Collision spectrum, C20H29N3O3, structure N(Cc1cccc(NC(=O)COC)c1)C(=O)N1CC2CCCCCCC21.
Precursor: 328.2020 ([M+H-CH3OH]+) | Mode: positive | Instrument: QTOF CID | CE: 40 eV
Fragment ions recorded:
mz | RA | ion
----- | ----- | -----
77.0393 | 12 | C6H5+
91.0547 | 58 | C7H7+
95.0854 | 10 | C7H11+
105.0340 | 13 | C7H5O+
105.0700 | 100 | C8H9+
117.0708 | 20 | 
131.0863 | 30 | 
143.0850 | 10 | 
145.1023 | 15 | 
171.1148 | 10 | 
174.1285 | 13 | 
216.1389 | 27 | 
